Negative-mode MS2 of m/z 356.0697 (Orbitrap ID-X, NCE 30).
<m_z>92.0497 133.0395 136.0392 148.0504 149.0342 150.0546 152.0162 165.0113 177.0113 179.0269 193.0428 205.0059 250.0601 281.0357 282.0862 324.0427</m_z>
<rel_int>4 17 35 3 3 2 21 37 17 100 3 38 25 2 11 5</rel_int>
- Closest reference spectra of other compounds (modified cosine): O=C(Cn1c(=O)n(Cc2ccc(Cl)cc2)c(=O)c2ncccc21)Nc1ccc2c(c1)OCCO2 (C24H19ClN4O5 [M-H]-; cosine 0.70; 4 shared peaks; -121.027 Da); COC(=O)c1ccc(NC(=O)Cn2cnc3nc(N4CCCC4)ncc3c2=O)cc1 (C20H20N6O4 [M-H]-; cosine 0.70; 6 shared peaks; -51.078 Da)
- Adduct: [M-H]-
- Proposed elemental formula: C17H15N3O4S
- Label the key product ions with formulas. 324.0427 C16H10N3O3S-, 205.0059 C9H5N2O2S-, 179.0269 C8H7N2OS-, 177.0113 C8H5N2OS-, 165.0113 C7H5N2OS-, 152.0162 C7H6NOS-, 136.0392 C7H6NO2-, 133.0395 C7H5N2O-
- Inferred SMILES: COC(=O)c1ccccc1NC(=O)CSc1[nH]c(=O)cc(C)c1C#N
